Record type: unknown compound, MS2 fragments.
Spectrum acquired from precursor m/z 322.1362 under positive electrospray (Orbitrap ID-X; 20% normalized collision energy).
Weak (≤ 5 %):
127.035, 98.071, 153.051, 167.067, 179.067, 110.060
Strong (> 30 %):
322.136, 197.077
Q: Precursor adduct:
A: [M+H]+
Q: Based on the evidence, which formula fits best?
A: C16H17F2N3O2
Q: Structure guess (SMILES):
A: Cn1cc(NC(=O)C2(c3ccc(F)cc3F)CCOCC2)cn1
